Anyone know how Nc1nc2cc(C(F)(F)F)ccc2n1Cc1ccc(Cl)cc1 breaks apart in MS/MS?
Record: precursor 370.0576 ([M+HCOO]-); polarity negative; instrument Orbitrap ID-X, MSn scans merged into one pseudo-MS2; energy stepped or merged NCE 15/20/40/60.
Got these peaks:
strong (>30%): 199.036 324.051
medium (5-30%): 112.007 179.030
weak (<5%): 44.998 159.024 178.022 212.044
